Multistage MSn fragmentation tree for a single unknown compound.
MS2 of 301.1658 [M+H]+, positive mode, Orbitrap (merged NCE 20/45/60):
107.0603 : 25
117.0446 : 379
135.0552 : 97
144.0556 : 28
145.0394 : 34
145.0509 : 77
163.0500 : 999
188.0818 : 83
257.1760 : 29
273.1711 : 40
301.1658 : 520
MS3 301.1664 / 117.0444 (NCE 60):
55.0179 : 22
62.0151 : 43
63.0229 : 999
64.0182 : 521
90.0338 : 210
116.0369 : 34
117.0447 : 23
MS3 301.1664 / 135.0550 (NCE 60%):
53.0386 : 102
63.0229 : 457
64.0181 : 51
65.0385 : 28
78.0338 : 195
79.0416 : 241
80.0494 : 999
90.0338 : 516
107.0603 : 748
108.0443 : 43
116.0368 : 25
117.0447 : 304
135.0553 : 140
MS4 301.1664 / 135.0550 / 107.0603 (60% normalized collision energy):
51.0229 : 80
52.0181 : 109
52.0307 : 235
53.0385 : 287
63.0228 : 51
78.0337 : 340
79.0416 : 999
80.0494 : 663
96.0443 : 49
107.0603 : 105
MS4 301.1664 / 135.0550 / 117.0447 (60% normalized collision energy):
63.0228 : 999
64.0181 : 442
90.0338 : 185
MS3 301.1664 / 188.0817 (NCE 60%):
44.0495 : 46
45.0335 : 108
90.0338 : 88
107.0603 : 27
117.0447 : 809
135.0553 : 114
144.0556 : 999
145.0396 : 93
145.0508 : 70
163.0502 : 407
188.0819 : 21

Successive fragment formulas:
C16H21N4O2+, minus C9H16N2O2 gives C7H5N2+
C16H21N4O2+, minus C9H14N2O gives C7H7N2O+, minus CO gives C6H7N2+
C16H21N4O2+, minus C9H14N2O gives C7H7N2O+, minus H2O gives C7H5N2+
C16H21N4O2+, minus C6H11NO gives C10H10N3O+
FORMULA: C16H20N4O2
SMILES: CC(C)CC1C(=O)NCCN1C(=O)c1cc2cnccc2[nH]1
